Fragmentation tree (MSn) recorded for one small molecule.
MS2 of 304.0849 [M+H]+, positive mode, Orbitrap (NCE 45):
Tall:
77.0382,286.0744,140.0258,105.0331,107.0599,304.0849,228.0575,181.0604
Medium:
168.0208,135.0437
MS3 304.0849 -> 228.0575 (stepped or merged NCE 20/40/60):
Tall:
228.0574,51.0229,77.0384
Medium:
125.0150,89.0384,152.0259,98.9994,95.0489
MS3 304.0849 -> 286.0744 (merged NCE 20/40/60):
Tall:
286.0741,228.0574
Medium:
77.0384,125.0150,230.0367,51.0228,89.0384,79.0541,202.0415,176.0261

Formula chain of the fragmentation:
C15H15ClN3O2+ -(H2O)-> C15H13ClN3O+
Give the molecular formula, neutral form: C15H14ClN3O2
Proposed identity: N-(2-chloro-4-methylphenyl)-5H,7H,8H-pyrano[4,3-c]pyridazine-3-carboxamide
Compound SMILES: Cc1ccc(NC(=O)c2cc3c(nn2)CCOC3)c(Cl)c1
